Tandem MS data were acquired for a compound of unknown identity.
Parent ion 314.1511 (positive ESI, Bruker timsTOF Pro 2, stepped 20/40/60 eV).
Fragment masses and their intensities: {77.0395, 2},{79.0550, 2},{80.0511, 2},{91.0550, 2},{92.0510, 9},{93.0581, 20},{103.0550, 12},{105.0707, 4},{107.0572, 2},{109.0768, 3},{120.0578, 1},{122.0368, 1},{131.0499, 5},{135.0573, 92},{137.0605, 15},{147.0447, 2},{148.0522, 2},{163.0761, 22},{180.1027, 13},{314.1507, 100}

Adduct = [M+H]+
Formula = C17H19N3O3
Smiles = c12cccc(OC)c1OCC(NC(=O)NCc1cccnc1)C2
